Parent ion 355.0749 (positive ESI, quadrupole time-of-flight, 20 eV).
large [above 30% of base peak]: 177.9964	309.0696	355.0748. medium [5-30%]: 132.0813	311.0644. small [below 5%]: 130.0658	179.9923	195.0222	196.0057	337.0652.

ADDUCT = [M+H]+
FORMULA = C18H14N2O4S
SMILES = O=C(O)C1Cc2ccccc2CN1C(=O)c1csc(-c2ccoc2)n1
